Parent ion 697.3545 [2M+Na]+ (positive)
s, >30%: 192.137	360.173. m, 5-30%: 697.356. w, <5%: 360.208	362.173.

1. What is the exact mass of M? 337.1824
2. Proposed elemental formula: C17H27N3O2S
3. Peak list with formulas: 192.137 C10H19NNaO+
4. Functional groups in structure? alcohol; urea; pyrrolidine; thiazole
5. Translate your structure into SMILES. CCC(NC(=O)N1CCCC1C1CCCCC1O)c1nccs1
6. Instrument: Bruker timsTOF Pro 2
7. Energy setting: stepped 20/40/60 eV
8. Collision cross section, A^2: 261.5
